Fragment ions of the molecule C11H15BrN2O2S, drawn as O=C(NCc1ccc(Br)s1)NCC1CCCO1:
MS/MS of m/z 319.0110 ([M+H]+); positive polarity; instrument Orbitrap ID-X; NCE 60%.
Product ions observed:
43.018 18
56.049 14
57.070 21
67.054 35
85.065 49
96.003 36
102.091 18
174.921 100
